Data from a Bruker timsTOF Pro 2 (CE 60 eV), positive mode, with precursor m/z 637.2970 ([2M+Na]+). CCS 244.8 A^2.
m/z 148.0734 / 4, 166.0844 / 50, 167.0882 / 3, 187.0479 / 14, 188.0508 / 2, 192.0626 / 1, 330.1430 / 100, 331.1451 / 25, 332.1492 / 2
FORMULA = C15H21N3O4
FRAGMENTS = 330.1430 C15H21N3NaO4+, 187.0479 C8H8N2NaO2+, 166.0844 C7H13NNaO2+, 148.0734 C7H11NNaO+
SMILES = O=C(O)CC1CCCN(C(=O)NCc2cc(C3CC3)no2)C1
NAME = 2-(1-{[(3-cyclopropyl-1,2-oxazol-5-yl)methyl]carbamoyl}piperidin-3-yl)acetic acid
